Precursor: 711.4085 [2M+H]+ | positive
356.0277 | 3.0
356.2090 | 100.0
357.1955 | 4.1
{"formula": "C19H25N5O2", "precursor_ion": "C38H51N10O4+", "fragments": "356.2090 C19H26N5O2+", "rdbe": "10", "instrument": "Bruker timsTOF Pro 2", "collision_energy": "20 eV", "ccs": "266.5"}
